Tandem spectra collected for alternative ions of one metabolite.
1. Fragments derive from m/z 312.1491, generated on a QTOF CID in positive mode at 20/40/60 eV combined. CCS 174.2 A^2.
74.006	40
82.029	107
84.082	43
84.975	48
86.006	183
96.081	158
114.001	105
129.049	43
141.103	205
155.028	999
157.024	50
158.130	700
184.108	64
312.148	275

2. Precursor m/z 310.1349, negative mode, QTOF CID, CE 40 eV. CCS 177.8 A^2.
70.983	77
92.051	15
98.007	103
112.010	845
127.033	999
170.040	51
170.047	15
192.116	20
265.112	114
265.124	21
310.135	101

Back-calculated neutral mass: 311.1418 from 312.1491 as [M+H]+, 311.1422 from 310.1349 as [M-H]-.
formula	C13H21N5O2S
fragments	from the [M+H]+ precursor, 158.130 C7H16N3O+, 155.028 C6H7N2OS+, 141.103 C7H13N2O+, 96.081 C6H10N+, 82.029 C4H4NO+
smiles	CNc1snc(C)c1C(=O)NC1CCN(CC(N)=O)CC1
